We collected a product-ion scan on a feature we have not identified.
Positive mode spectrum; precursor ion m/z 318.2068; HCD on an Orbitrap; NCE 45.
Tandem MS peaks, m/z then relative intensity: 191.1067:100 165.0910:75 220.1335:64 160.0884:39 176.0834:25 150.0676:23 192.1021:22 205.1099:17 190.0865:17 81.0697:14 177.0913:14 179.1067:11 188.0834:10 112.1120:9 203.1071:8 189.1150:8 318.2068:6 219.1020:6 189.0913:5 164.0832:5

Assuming [M+H]+, subtracting the adduct gives 318.2068 - 1.0073 = 317.1995 Da for the neutral.
Got 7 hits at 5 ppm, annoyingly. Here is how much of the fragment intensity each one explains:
C19H27NO3 +1.4 ppm, 100%
C14H28ClN5O +4.1 ppm, 83%
C13H28N5O2P +4.6 ppm, 50%
The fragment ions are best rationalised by C19H27NO3 (delta +1.4 ppm, RDBE 7).
How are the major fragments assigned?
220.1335 C13H18NO2+, loss of C6H10O
191.1067 C12H15O2+, loss of C7H13NO
176.0834 C11H12O2+, loss of C8H16NO
165.0910 C10H13O2+, loss of C9H15NO
160.0884 C11H12O+, loss of C8H16NO2
Which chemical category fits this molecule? Organoheterocyclic compounds > Tetrahydroisoquinolines
Taken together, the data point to Tetrabenazine (C19H27NO3; COc1cc2c(cc1OC)C1CC(=O)C(CC(C)C)CN1CC2).
